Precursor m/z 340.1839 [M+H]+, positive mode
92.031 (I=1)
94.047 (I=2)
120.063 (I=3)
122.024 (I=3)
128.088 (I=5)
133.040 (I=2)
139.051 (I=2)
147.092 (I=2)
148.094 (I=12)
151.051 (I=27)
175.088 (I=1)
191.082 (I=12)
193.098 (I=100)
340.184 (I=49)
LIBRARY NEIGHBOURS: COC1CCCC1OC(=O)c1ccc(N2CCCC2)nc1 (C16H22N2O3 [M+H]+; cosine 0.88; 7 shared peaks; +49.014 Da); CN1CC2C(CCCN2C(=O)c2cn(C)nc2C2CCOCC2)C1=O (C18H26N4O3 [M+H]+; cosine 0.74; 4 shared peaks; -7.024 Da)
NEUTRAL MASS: 339.1758
FORMULA: C17H23F2N3O2
PRECURSOR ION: C17H24F2N3O2+
FRAGMENTS: 193.098 C10H13N2O2+; 191.082 C10H11N2O2+; 151.051 C7H7N2O2+
SMILES: O=C(OC1CCN(CC(F)F)CC1)c1ccc(N2CCCC2)nc1
INSTRUMENT: Bruker timsTOF Pro 2
COLLISION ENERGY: stepped 20/40/60 eV
CCS: 188.7
